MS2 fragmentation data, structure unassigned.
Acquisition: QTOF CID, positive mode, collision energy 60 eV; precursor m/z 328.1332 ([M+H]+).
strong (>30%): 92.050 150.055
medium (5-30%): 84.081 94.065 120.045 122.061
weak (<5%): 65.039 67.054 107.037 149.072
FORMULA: C14H21N3O4S
GROUPS: amide; sulfonamide; pyridine; piperidine
SMILES: Cc1ccc(C(=O)NC2CCCN(S(C)(=O)=O)C2)c(=O)n1C
